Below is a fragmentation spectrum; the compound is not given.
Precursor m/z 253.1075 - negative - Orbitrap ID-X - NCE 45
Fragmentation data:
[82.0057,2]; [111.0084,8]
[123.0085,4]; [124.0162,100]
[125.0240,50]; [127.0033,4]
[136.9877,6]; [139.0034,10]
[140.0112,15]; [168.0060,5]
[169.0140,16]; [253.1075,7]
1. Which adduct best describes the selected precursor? [M-H]-
2. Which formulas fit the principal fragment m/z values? 169.0140 C7H5O5-; 140.0112 C6H4O4-; 139.0034 C6H3O4-; 125.0240 C6H5O3-; 124.0162 C6H4O3-
3. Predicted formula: C13H18O5
4. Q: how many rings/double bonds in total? 5
5. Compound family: Benzenoids > Benzene and substituted derivatives > Benzoic acids and derivatives
6. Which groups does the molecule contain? ester, phenol, benzene ring
7. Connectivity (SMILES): Oc1c(O)cc(C(=O)OCCCCCC)cc1O
8. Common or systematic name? Hexyl gallate
